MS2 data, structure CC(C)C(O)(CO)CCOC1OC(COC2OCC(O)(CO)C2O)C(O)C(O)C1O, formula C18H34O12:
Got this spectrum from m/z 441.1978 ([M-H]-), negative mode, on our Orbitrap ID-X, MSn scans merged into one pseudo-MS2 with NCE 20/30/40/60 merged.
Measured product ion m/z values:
MAJOR, over 30% at m/z 59.0136 [C2H3O2-]	89.0242 [C3H5O3-]	441.1958 [C18H33O12-]	149.0452 [C5H9O5-]	71.0136 [C3H3O2-]	101.0241 [C4H5O3-]	309.1541 [C13H25O8-].
MODERATE, 5 to 30% at m/z 73.0293 [C3H5O2-]	137.0239 [C7H5O3-]	113.0240 [C5H5O3-]	161.0453 [C6H9O5-].
